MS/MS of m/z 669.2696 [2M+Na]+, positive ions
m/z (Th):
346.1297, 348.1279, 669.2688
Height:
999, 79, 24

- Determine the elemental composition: C16H22ClN3O2
- Instrument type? Bruker timsTOF Pro 2
- CE: 20 eV
- CCS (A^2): 262.8
